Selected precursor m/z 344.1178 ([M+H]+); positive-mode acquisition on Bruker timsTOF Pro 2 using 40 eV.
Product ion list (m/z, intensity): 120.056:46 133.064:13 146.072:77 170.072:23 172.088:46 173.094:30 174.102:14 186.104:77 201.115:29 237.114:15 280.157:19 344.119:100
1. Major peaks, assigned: 201.115 C11H13N4+; 186.104 C11H12N3+; 174.102 C10H12N3+; 172.088 C10H10N3+; 170.072 C10H8N3+; 146.072 C8H8N3+; 120.056 C6H6N3+
2. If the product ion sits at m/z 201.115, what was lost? C5H5NO2S
3. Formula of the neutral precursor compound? C16H17N5O2S
4. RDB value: 11
5. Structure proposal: O=S(=O)(c1ccccn1)N1CCCC(c2nnc3ccccn23)C1
